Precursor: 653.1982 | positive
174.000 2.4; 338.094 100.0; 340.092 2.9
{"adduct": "[2M+Na]+", "formula": "C16H17N3O2S", "smiles": "CN(C)C(=O)c1ccc(NC(=O)CSc2ccccn2)cc1", "name": "N,N-dimethyl-4-[2-(pyridin-2-ylsulfanyl)acetamido]benzamide", "instrument": "Bruker timsTOF Pro 2", "collision_energy": "stepped 20/40/60 eV", "ccs": "249.2"}
